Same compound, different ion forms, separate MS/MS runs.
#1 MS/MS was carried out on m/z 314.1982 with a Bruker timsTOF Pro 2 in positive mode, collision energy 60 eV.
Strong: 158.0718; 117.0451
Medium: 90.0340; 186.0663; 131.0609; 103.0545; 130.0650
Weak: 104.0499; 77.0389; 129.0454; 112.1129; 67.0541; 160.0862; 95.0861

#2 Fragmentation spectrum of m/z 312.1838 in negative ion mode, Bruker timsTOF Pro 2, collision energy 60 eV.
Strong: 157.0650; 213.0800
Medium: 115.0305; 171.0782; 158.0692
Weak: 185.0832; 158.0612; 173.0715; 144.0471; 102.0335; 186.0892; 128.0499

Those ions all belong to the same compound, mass 313.1909 from 314.1982 as [M+H]+; 313.1911 from 312.1838 as [M-H]-.
{"formula": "C17H23N5O", "fragments": "from the [M+H]+ precursor, 186.0663 C10H8N3O+; 158.0718 C9H8N3+; 131.0609 C8H7N2+; 130.0650 C9H8N+; 90.0340 C6H4N+", "smiles": "C1(CN)C(C)CCCN1C(=O)c1ccc(-c2nnc(C)[nH]2)cc1"}
